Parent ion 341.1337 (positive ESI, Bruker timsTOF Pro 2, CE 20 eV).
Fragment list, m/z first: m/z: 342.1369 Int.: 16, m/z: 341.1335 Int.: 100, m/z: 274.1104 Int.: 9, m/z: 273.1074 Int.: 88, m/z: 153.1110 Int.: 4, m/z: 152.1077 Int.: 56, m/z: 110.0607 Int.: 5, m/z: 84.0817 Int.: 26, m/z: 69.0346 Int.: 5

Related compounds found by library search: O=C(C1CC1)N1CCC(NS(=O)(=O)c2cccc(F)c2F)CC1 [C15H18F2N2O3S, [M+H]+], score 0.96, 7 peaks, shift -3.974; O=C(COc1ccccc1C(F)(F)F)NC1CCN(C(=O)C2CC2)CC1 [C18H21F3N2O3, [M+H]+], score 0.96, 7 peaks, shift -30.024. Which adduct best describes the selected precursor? [M+H]+. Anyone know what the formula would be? C16H21FN2O3S. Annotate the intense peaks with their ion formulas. 273.1074 C12H18FN2O2S+; 84.0817 C5H10N+; 69.0346 C4H5O+. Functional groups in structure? amide, sulfonamide, benzene ring, piperidine, aryl fluoride. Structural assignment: Cc1cc(F)cc(S(=O)(=O)NC2CCN(C(=O)C3CC3)CC2)c1. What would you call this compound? N-(1-cyclopropanecarbonylpiperidin-4-yl)-3-fluoro-5-methylbenzene-1-sulfonamide.
